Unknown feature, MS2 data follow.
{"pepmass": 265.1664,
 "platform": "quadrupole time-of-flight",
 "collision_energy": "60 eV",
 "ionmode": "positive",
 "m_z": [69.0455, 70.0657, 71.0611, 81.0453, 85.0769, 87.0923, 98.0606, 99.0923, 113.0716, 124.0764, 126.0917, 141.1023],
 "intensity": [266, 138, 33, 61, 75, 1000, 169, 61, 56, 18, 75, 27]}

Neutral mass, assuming [M+H]+: 265.1664 - 1.0073 = 264.1591 Da.
Candidate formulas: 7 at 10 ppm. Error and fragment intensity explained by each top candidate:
C13H20N4O2 +1.9 ppm, 100%
C10H21FN4O3 -2.4 ppm, 100%
C11H25N2O3P -4.4 ppm, 96%
C8H21ClN8 +5.1 ppm, 93%
Candidate C13H20N4O2 preferred (+1.9 ppm, RDBE 6); candidates such as C10H21FN4O3 achieve the same coverage only with more heteroatom kinds.
Product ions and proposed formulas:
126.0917 C7H12NO+, loss of C6H9N3O
113.0716 C5H9N2O+, loss of C8H12N2O
99.0923 C5H11N2+, loss of C8H10N2O2
98.0606 C5H8NO+, loss of C8H13N3O
87.0923 C4H11N2+, loss of C9H10N2O2
85.0769 C4H9N2+, loss of C9H12N2O2
81.0453 C4H5N2+, loss of C9H16N2O2
70.0657 C4H8N+, loss of C9H13N3O2
69.0455 C3H5N2+, loss of C10H16N2O2
Q: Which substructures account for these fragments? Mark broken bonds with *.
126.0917 *CCN(CC*)C(=O)CC
87.0923 *N1CCN(*)CC1
85.0769 *N1CCN(*)CC1
81.0453 *Cn1cccn1
The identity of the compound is CCC(=O)N1CCN(C(=O)CCn2cccn2)CC1, formula C13H20N4O2.
